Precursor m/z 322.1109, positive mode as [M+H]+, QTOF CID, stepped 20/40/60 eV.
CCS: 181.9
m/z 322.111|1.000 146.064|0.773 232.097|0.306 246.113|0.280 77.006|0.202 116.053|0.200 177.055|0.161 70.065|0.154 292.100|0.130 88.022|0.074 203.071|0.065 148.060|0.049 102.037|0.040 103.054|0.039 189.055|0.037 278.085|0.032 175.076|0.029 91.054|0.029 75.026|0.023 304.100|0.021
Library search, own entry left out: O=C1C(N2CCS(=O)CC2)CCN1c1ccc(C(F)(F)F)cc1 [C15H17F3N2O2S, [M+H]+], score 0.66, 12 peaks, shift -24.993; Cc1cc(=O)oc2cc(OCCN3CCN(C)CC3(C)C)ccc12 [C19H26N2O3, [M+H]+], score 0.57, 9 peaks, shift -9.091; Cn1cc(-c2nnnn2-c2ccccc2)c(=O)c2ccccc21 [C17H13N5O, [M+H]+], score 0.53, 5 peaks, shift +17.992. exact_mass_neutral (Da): 321.1035. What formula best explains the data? C16H19NO4S. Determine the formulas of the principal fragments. 246.113 C14H16NO3+; 232.097 C13H14NO3+; 146.064 C6H12NOS+. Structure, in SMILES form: Cc1cc(=O)oc2cc(OCCN3CCS(=O)CC3)ccc12.
